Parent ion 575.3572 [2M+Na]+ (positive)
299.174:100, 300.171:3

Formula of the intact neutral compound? C16H24N2O2. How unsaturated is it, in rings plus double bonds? 6. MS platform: Bruker timsTOF Pro 2. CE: 40 eV. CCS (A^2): 235.4.
